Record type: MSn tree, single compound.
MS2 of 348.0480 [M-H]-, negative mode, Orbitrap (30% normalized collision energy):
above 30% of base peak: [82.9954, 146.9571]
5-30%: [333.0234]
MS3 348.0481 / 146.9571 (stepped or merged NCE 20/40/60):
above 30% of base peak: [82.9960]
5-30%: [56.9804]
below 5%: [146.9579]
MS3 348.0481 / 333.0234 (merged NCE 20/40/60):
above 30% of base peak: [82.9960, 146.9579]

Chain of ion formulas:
C15H14N3O3S2-, minus C11H11N3O gives C4H3O2S2-
C15H14N3O3S2-, minus CH3 gives C14H11N3O3S2-
Best-fit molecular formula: C15H15N3O3S2
Report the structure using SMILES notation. Cc1c(NS(=O)(=O)c2cccs2)c(=O)n(-c2ccccc2)n1C
